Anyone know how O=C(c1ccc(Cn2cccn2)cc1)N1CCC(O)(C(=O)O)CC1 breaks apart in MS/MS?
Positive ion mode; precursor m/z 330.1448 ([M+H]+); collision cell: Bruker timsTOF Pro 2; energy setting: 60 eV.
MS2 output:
77.040 19
89.039 16
90.047 24
91.055 100
105.035 12
118.043 13
118.066 18
157.075 28
